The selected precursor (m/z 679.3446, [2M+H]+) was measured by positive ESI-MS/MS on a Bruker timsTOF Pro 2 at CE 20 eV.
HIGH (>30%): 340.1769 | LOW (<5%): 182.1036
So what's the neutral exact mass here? 339.1695. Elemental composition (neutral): C18H21N5O2. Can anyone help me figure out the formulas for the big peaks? 340.1769 C18H22N5O2+. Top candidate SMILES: Cc1c(C(C)NC(=O)NCc2nnc3n2CCC3)oc2ccccc12.
